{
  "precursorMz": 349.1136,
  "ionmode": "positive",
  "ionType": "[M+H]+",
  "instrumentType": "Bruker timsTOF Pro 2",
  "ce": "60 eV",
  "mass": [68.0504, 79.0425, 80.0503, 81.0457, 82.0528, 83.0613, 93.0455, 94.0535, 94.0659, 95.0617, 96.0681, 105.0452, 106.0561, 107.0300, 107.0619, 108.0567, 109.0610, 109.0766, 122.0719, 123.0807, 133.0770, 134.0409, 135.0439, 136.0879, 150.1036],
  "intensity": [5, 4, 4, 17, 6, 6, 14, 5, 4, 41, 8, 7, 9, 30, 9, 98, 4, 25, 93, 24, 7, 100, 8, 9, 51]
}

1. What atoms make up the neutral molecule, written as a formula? C16H17FN4O2S
2. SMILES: Cn1cc(C2CCCN2S(=O)(=O)Cc2cc(C#N)ccc2F)cn1
3. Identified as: 4-fluoro-3-({[2-(1-methyl-1H-pyrazol-4-yl)pyrrolidin-1-yl]sulfonyl}methyl)benzonitrile
